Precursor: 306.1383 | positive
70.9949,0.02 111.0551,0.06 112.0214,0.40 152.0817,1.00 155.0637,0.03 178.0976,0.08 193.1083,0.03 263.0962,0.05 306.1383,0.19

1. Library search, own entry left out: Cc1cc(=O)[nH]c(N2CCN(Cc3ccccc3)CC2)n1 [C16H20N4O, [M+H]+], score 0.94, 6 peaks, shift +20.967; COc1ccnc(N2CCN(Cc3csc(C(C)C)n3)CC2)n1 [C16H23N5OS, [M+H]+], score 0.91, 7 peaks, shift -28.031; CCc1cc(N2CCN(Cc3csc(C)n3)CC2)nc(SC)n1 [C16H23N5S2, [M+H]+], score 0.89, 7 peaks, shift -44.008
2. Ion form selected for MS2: [M+H]+
3. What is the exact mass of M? 305.1310
4. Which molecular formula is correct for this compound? C14H19N5OS
5. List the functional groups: methoxy; tertiary amine; piperazine; thiazole; pyrimidine
6. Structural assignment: COc1cc(N2CCN(Cc3csc(C)n3)CC2)ncn1
7. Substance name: 4-methoxy-6-{4-[(2-methyl-1,3-thiazol-4-yl)methyl]piperazin-1-yl}pyrimidine
8. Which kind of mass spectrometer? Orbitrap ID-X
9. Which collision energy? NCE 30
